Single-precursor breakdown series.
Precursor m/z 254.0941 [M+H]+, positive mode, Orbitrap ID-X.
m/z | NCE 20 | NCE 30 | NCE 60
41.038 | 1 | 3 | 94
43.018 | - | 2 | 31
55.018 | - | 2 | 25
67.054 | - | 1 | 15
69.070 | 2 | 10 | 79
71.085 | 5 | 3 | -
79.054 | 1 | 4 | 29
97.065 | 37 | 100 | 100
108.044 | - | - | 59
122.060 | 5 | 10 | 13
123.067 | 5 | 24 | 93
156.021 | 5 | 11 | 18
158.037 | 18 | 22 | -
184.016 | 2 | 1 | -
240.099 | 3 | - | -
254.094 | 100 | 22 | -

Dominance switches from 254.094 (C13H17ClNO2+) to 97.065 (C6H9O+) across the collision energy range.
Q: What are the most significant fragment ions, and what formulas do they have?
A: 158.037 C7H9ClNO+, 156.021 C7H7ClNO+, 123.067 C7H9NO+, 122.060 C7H8NO+, 108.044 C6H6NO+, 97.065 C6H9O+, 79.054 C6H7+, 69.070 C5H9+
Q: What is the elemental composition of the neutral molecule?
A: C13H16ClNO2
Q: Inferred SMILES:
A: c1(NC(=O)C2CC2(C)C)ccc(OC)c(Cl)c1
